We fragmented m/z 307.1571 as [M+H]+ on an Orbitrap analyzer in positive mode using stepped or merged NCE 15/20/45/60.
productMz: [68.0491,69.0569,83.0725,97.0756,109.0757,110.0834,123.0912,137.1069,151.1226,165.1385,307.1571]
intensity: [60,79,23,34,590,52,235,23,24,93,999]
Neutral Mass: 306.1499
Formula: C17H23ClN2O
Precursor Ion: C17H24ClN2O+
Name: 2-chloro-4-methylphenyl 5-(3,5-dimethyl-1H-pyrazol-4-yl)pentyl ether
Smiles: c1cc(OCCCCCc2c(C)n[nH]c2C)c(Cl)cc1C
